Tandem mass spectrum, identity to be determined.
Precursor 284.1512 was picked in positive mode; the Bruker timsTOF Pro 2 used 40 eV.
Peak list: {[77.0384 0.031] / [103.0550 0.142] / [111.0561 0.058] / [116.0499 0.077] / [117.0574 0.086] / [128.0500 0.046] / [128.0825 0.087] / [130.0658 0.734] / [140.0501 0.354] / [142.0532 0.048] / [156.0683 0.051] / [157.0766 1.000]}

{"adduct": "[M+H]+", "fragments": "157.0766 C10H9N2+, 156.0683 C10H8N2+, 140.0501 C10H6N+, 128.0825 C5H10N3O+, 111.0561 C5H7N2O+", "diagnostic_ions": "77.0384 = phenyl", "formula": "C15H17N5O", "smiles": "CC(C)c1nnc(NCc2c[nH]nc2-c2ccccc2)o1"}
